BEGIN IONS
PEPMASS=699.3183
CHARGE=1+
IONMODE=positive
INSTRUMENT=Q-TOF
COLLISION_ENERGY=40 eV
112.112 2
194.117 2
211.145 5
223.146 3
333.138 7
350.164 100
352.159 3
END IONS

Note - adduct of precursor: [2M+H]+. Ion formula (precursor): C36H49Cl2N6O4+. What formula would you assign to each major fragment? 211.145 C11H19N2O2+. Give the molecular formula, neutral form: C18H24ClN3O2. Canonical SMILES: CC(N)C1CCCN(C(=O)C2CC(=O)N(c3ccccc3Cl)C2)C1. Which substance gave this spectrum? 4-[3-(1-aminoethyl)piperidine-1-carbonyl]-1-(2-chlorophenyl)pyrrolidin-2-one.
